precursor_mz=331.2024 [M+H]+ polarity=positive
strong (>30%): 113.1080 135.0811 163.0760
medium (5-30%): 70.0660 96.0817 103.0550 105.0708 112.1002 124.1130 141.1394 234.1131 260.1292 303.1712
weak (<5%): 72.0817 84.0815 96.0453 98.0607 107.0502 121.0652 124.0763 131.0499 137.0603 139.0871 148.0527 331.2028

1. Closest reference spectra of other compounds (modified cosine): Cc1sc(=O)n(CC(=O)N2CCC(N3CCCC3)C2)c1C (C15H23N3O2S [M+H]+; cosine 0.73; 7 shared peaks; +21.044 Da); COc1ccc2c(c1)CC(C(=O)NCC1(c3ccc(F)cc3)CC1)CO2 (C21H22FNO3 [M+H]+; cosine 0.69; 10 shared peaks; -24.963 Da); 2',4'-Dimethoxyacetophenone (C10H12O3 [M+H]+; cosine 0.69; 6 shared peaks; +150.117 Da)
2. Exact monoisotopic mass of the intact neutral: 330.1943
3. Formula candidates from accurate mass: C19H26N2O3 (+2.4 ppm), C17H28F2N2S (+3.0 ppm), C17H25F3N2O (+9.8 ppm); 26 CHNOPSFCl formulas within 10 ppm
4. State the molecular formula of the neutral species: C19H26N2O3
5. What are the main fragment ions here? 303.1712 C17H23N2O3+, 163.0760 C10H11O2+, 141.1394 C8H17N2+, 135.0811 C9H11O+, 113.1080 C6H13N2+, 105.0708 C8H9+, 96.0817 C6H10N+, 70.0660 C4H8N+
6. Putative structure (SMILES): COc1ccc2c(c1)CC(C(=O)N1CCC(N3CCCC3)C1)CO2
7. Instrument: Bruker timsTOF Pro 2
8. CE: 40 eV
9. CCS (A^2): 174.1
